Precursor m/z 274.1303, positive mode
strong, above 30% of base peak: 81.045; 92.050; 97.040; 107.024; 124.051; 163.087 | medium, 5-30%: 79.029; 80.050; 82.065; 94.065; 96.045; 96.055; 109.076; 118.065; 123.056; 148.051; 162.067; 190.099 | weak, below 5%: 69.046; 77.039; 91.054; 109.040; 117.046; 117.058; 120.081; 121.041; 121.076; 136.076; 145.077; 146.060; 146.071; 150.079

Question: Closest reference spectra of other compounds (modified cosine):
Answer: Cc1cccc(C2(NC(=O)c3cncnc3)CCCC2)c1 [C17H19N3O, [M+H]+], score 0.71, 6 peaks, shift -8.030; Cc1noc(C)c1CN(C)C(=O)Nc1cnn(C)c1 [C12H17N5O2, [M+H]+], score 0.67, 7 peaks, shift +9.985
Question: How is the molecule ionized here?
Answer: [M+H]+
Question: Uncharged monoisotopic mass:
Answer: 273.1226
Question: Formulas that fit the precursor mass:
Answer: C13H15N5O2 (+1.6 ppm), C7H17F2N5O4 (-6.7 ppm), C8H21FN3O4P (-8.6 ppm), C9H21ClFN3O3 (-9.2 ppm); 18 CHNOPSFCl formulas within 10 ppm
Question: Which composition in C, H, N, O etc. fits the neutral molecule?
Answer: C13H15N5O2
Question: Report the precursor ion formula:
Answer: C13H16N5O2+
Question: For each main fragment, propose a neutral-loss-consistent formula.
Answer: 124.051 C5H6N3O+, 107.024 C5H3N2O+, 92.050 C6H6N+
Question: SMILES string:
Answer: n1c(C(C)(NC(=O)c2cncnc2)C2CC2)noc1C
Question: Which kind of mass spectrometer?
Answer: Bruker timsTOF Pro 2
Question: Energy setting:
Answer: 40 eV
Question: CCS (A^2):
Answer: 170.1
